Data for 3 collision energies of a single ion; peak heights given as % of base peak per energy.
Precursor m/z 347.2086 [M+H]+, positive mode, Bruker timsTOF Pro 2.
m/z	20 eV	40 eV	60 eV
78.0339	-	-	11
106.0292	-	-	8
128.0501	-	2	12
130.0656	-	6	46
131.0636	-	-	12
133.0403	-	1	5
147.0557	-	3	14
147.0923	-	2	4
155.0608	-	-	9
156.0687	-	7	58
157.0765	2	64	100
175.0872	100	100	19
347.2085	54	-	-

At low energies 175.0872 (C10H11N2O+) dominates the spectrum; 157.0765 (C10H9N2+) does so at high energies.
Fragments	175.0872 C10H11N2O+, 157.0765 C10H9N2+, 156.0687 C10H8N2+, 147.0557 C8H7N2O+, 130.0656 C9H8N+, 128.0501 C9H6N+, 78.0339 C5H4N+
Formula	C18H26N4O3
Smiles	CCOC(=O)N1CCC(NC(=O)c2cccnc2N2CCCC2)CC1
